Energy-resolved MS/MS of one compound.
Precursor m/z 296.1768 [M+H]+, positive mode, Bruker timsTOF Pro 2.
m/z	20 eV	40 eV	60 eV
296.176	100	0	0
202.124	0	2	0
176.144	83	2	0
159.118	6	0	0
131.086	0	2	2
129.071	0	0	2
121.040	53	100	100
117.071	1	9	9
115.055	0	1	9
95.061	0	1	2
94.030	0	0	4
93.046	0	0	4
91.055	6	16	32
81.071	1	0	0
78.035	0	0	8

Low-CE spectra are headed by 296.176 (C18H22N3O+); high-CE spectra are headed by 121.040 (C6H5N2O+).
Fragments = 176.144 C12H18N+; 121.040 C6H5N2O+; 91.055 C7H7+
Formula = C18H21N3O
Smiles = O=C(Nc1cccnc1)N1CCCCCC1c1ccccc1
Name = 2-phenyl-N-(pyridin-3-yl)azepane-1-carboxamide
